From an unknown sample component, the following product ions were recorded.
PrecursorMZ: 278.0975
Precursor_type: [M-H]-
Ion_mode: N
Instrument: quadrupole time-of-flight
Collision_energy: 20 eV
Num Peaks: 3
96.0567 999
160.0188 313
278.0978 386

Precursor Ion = C13H16N3O2S-
Fragments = 160.0188 C4H6N3O2S-; 96.0567 C4H6N3-
Formula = C13H17N3O2S
Rdbe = 7
Smiles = CC(CS(=O)(=O)Nc1ccnn1C)c1ccccc1
